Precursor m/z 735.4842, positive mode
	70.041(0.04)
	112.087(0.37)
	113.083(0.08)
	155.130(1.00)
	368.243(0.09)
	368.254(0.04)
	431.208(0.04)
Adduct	[2M+H]+
Formula	C21H29N5O
Fragments	368.243 C21H30N5O+; 155.130 C7H15N4+; 113.083 C4H9N4+; 112.087 C5H10N3+; 70.041 C2H4N3+
Smiles	c12ccccc1CC1CCC(C2)C1NC(=O)N(C)Cc1nncn1C(C)C
Instrument	Bruker timsTOF Pro 2
Collision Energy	60 eV
Ccs	270.6
